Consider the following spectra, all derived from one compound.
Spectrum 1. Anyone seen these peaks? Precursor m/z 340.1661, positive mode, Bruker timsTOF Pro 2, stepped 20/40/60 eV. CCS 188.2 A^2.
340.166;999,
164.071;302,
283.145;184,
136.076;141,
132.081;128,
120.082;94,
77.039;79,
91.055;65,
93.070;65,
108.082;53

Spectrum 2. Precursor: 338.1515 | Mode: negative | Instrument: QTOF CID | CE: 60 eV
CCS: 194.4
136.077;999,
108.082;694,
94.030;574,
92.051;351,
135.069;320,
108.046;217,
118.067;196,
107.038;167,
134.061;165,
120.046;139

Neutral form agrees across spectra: 339.1588 from 340.1661 as [M+H]+; 339.1588 from 338.1515 as [M-H]-.
1. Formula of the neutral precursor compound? C19H21N3O3
2. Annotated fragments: from the [M-H]- precursor, 136.077 C8H10NO-, 135.069 C8H9NO-, 108.082 C7H10N-, 94.030 C5H4NO-, 92.051 C6H6N-
3. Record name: 4-[2-hydroxy-6-(propan-2-yl)pyridine-4-carbonyl]-1-phenylpiperazin-2-one
4. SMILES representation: CC(C)c1cc(C(=O)N2CCN(c3ccccc3)C(=O)C2)cc(O)n1
